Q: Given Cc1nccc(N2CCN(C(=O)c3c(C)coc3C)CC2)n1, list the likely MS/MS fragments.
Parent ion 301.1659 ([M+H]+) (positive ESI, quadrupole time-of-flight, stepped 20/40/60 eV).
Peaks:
95.058 = 2
121.065 = 2
123.044 = 72 C7H7O2+
136.087 = 6 C7H10N3+
149.060 = 3 C9H9O2+
179.130 = 5 C9H15N4+
192.103 = 20 C11H14NO2+
301.167 = 100 C16H21N4O2+
Collision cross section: 176.1
